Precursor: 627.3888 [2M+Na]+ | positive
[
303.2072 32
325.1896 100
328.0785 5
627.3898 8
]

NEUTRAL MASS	302.1994
FORMULA	C18H26N2O2
INSTRUMENT	Bruker timsTOF Pro 2
COLLISION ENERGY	20 eV
CCS	251.0
